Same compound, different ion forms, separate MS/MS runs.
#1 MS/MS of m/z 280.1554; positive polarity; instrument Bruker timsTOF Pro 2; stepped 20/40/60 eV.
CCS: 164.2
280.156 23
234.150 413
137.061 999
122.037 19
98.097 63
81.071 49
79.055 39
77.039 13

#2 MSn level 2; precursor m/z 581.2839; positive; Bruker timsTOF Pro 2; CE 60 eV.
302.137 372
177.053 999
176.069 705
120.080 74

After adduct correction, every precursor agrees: 279.1481 from 280.1554 as [M+H]+; 279.1473 from 581.2839 as [2M+Na]+.
So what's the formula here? C15H21NO4
Annotated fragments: from the [M+H]+ precursor, 234.150 C14H20NO2+, 137.061 C8H9O2+, 98.097 C6H12N+, 81.071 C6H9+, 79.055 C6H7+
Please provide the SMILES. CCc1oc(C(=O)NC2(C(=O)O)CCCCC2)cc1C
